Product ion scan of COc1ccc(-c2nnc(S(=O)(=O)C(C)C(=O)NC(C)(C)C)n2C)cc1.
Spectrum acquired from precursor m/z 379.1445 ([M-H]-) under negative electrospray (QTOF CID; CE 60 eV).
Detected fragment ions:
strong (>30%): 118.030 142.088 185.059 200.082
medium (5-30%): 63.962 [O2S-] 90.986 [C2H3O2S-] 114.093 [C6H12NO-] 201.093 229.108
weak (<5%): 93.003 [C2H5O2S-] 159.037
Ion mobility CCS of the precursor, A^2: 197.1
